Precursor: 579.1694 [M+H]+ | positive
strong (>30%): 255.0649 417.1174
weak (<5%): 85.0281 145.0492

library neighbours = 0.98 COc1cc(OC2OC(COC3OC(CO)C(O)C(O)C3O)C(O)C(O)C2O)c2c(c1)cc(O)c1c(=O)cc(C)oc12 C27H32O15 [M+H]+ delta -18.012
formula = C27H30O14
fragments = 417.1174 C21H21O9+, 255.0649 C15H11O4+
neutral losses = C6H10O5 (an anhydrohexose) to 417.1174
class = Phenylpropanoids and polyketides / Flavonoids
np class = Shikimates and Phenylpropanoids; Flavonoids; Flavones
groups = phenol, alcohol, glycoside, benzene ring
smiles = OC1C(O)C(COC2OC(CO)C(O)C(O)C2O)OC(Oc2cc(O)c3c(=O)cc(-c4ccccc4)oc3c2)C1O
name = Chrysin 7-O-beta-gentiobioside
instrument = Orbitrap ID-X
collision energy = NCE 20
